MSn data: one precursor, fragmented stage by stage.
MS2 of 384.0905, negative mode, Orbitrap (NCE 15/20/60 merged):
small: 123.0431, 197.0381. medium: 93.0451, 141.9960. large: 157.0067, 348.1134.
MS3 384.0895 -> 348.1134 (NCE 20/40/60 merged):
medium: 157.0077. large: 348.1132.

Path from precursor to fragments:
C15H19ClN5O3S- -(ClH)-> C15H18N5O3S-
{"adduct": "[M+Cl]-", "formula": "C15H19N5O3S", "name": "N-[1-(3-ETHOXYPYRAZIN-2-YL)PYRROLIDIN-3-YL]PYRIDINE-3-SULFONAMIDE", "smiles": "CCOc1nccnc1N1CCC(NS(=O)(=O)c2cccnc2)C1"}
